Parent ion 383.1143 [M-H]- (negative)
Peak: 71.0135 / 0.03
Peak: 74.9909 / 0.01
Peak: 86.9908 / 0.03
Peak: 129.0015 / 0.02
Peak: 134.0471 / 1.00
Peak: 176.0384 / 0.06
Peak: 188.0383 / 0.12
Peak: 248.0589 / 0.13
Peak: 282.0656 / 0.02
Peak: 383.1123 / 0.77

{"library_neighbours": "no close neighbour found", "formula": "C14H20N6O5S", "fragments": "248.0589 C9H14NO5S-, 188.0383 C7H10NO3S-, 176.0384 C6H10NO3S-, 134.0471 C5H4N5-, 71.0135 C3H3O2-", "class": "5-deoxyribonucleosides / 5-deoxy-5-thionucleosides", "np_class": "Carbohydrates > Nucleosides > Purine nucleos(t)ides", "smiles": "Nc1ncnc2c1ncn2C1OC(CSCCC(N)C(=O)O)C(O)C1O", "name": "S-adenosylhomocysteine", "instrument": "Orbitrap ID-X", "collision_energy": "NCE 20"}
